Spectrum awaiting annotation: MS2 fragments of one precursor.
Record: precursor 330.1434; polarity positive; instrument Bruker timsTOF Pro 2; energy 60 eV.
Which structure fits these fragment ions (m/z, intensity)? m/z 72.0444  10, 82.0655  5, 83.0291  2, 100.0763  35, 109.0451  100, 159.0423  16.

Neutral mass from [M+H]+: 330.1434 - 1.0073 = 329.1361 Da.
Mass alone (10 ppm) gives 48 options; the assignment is C15H18F3N3O2, error +3.1 ppm, RDBE 7.
Major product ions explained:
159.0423 C8H6F3+, loss of C7H13N3O2
100.0763 C5H10NO+, loss of C10H9F3N2O
82.0655 C5H8N+, loss of C10H11F3N2O2
72.0444 C3H6NO+, loss of C12H13F3N2O
Portions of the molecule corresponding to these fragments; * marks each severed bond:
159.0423 *C(c1ccccc1)C(F)(F)F
72.0444 *C(=O)NCC
It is N3-ethyl-N1-(2,2,2-trifluoro-1-phenylethyl)azetidine-1,3-dicarboxamide, C15H18F3N3O2; SMILES string CCNC(=O)C1CN(C(=O)NC(c2ccccc2)C(F)(F)F)C1.
